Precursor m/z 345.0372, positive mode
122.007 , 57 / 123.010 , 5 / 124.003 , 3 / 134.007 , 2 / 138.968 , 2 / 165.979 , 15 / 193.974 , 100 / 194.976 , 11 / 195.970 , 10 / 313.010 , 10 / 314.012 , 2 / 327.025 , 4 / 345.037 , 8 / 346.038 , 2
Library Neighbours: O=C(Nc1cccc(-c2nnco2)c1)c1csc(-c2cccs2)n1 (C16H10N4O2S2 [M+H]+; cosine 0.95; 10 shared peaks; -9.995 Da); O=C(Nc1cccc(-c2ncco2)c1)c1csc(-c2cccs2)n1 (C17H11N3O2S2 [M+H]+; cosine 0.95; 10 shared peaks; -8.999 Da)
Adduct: [M+H]+
Neutral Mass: 344.0289
Candidate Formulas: C16H12N2O3S2 (+2.9 ppm), C15H15Cl2FN2S (-5.2 ppm), C10H18Cl2F3O3P (-6.8 ppm), C13H13F5OS2 (-8.4 ppm); 142 CHNOPSFCl formulas within 10 ppm
Formula: C16H12N2O3S2
Fragments: 327.025 C16H11N2O2S2+; 313.010 C15H9N2O2S2+; 193.974 C8H4NOS2+; 165.979 C7H4NS2+
Smiles: COC(=O)c1cccc(NC(=O)c2csc(-c3cccs3)n2)c1
Instrument: Bruker timsTOF Pro 2
Collision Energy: stepped 20/40/60 eV
Ccs: 182.2
